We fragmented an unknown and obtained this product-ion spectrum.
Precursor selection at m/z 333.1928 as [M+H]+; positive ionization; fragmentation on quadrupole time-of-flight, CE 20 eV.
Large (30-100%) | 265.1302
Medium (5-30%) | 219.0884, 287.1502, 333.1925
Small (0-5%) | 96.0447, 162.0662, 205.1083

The [M+H]+ assignment implies a neutral mass of 333.1928 - 1.0073 = 332.1855 Da.
Mass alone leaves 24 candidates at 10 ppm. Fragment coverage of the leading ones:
C17H24N4O3 +2.1 ppm, 100%
C15H29N2O4P -2.9 ppm, 100%
C16H29ClN2O3 -3.5 ppm, 100%
Tied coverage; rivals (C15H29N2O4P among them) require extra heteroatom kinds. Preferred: C17H24N4O3, +2.1 ppm, RDBE 8.
Key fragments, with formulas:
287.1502 C15H19N4O2+, loss of ethanol (C2H6O)
265.1302 C12H17N4O3+, loss of C5H8
219.0884 C10H11N4O2+, loss of C7H14O
Suggested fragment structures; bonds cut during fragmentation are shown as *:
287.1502 *C(=O)c1c(C)nn2c(=O)cc(CN(C)C(C)C3CC3)[nH]c12
265.1302 *N(C)Cc1cc(=O)n2nc(C)c(C(=O)OCC)c2[nH]1
219.0884 *C(=O)c1c(C)nn2c(=O)cc(CN(*)C)[nH]c12
Conclusion: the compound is CCOC(=O)c1c(C)nn2c(=O)cc(CN(C)C(C)C3CC3)[nH]c12, formula C17H24N4O3.
